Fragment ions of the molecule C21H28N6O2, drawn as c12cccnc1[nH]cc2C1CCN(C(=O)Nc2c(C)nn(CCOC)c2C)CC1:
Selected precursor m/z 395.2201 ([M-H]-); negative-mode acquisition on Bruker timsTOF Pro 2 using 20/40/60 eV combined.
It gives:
big peaks (above 30% of base peak) at m/z 200.120 [C12H14N3-], 395.220 [C21H27N6O2-].
mid-size peaks (5-30%) at m/z 143.063 [C9H7N2-], 156.069 [C10H8N2-].
CCS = 194.8
